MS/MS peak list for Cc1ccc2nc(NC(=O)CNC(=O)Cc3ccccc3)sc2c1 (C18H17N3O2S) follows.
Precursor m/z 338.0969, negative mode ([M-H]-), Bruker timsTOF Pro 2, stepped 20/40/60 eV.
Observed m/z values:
moderate (5 to 30%): 136.023 [C7H6NS-] 138.038 148.023 [C8H6NS-] 162.026 [C8H6N2S-] 338.097 [C18H16N3O2S-]
intense (over 30%): 163.034 [C8H7N2S-] 220.055 [C10H10N3OS-]
